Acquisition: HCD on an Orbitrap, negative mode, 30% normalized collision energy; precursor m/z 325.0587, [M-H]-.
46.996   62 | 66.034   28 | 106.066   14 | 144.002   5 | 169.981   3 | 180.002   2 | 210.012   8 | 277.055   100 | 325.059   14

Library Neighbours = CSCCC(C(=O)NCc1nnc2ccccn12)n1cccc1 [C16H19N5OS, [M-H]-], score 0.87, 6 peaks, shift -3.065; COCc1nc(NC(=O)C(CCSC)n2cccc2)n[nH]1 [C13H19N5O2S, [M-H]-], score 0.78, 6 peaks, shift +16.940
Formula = C15H16ClFN2OS
Groups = amide; thioether; benzene ring; aryl fluoride; aryl chloride
Smiles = CSCCC(C(=O)Nc1ccc(F)c(Cl)c1)n1cccc1
Name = N-(3-chloro-4-fluorophenyl)-4-(methylsulfanyl)-2-(1H-pyrrol-1-yl)butanamide
